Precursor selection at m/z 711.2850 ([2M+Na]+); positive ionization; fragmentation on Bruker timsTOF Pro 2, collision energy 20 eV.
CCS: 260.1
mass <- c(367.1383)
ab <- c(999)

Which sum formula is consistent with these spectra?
C17H20N4O4
